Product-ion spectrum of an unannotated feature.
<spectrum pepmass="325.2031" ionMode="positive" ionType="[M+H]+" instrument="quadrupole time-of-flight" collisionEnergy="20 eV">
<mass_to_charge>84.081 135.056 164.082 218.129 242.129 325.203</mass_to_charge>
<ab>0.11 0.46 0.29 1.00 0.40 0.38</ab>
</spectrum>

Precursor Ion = C19H25N4O+
Diagnostic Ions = 84.081 = tetrahydropyridinium (piperidine type)
Formula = C19H24N4O
Groups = amide, aniline nitrogen, benzene ring, piperidine, pyrazole
Smiles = Cc1ccccc1NC1CCN(C(=O)c2cc(C3CC3)[nH]n2)CC1
Name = 1-(5-cyclopropyl-1H-pyrazole-3-carbonyl)-N-(2-methylphenyl)piperidin-4-amine
